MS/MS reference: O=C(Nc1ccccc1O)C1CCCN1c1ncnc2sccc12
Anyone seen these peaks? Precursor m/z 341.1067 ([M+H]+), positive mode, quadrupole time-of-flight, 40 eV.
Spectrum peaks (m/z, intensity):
# > 30 %
177.037 204.060 [C10H10N3S+]
# 5–30 %
150.026 176.029 [C8H6N3S+] 178.044 [C8H8N3S+] 341.108 [C17H17N4O2S+]
# ≤ 5 %
136.009 [C6H4N2S+] 164.029 [C7H6N3S+] 175.033 [C9H7N2S+] 189.041 222.070
